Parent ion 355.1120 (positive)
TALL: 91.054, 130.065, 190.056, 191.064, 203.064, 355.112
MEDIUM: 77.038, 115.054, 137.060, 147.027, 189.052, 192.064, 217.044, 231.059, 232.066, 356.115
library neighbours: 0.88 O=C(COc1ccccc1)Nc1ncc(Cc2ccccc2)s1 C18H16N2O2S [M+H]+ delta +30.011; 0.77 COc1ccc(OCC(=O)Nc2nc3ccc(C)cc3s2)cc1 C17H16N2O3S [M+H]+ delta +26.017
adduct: [M+H]+
neutral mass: 354.1038
formula: C19H18N2O3S
fragments: 232.066 C12H12N2OS+; 231.059 C12H11N2OS+; 217.044 C11H9N2OS+; 203.064 C11H11N2S+; 191.064 C10H11N2S+; 190.056 C10H10N2S+; 137.060 C8H9O2+; 91.054 C7H7+
diagnostic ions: 91.054 = benzyl/tropylium; 77.038 = phenyl
smiles: COc1ccc(OCC(=O)Nc2ncc(Cc3ccccc3)s2)cc1
instrument: Bruker timsTOF Pro 2
collision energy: stepped 20/40/60 eV
ccs: 191.3
